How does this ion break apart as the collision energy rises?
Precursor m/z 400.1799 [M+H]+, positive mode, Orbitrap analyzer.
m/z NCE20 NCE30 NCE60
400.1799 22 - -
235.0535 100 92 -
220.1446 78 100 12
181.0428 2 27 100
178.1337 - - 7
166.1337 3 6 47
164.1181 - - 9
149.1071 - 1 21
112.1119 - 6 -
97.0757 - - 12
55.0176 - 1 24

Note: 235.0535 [C11H11N2O2S+] is the top peak at low CE, replaced by 181.0428 [C8H9N2OS+] once the energy is high.
Molecular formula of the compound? C20H25N5O2S. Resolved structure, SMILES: Cc1cc(C2CCCN(C(=O)CCn3cnc4sc(C)c(C)c4c3=O)C2)n[nH]1.
